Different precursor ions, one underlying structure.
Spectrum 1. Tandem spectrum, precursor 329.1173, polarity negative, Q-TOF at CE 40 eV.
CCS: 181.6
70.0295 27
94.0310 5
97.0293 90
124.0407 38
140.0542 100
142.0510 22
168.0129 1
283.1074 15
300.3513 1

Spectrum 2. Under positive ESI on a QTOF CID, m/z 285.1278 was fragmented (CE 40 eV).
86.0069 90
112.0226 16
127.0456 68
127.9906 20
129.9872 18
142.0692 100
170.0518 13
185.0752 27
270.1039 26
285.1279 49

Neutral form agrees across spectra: 284.1191 from 329.1173 as [M+HCOO]-; 284.1205 from 285.1278 as [M+H]+.
{"formula": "C13H20N2O3S", "fragments": "from the [M+HCOO]- precursor, 142.0510 C6H8NO3-, 140.0542 C7H10NS-, 124.0407 C6H6NO2-, 97.0293 C5H5O2-, 70.0295 C3H4NO-", "name": "2-tert-butyl-N-[(1R,3R,4S)-3,4-dihydroxycyclopentyl]-1,3-thiazole-5-carboxamide", "smiles": "CC(C)(C)c1ncc(C(=O)NC2CC(O)C(O)C2)s1"}
